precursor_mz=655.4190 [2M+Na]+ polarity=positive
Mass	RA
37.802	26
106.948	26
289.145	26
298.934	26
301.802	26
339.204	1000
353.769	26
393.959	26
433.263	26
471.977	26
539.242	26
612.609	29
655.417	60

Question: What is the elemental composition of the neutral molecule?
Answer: C19H28N2O2
Question: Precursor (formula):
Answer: C38H56N4NaO4+
Question: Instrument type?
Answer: Bruker timsTOF Pro 2
Question: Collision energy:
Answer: 20 eV
Question: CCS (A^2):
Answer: 268.4
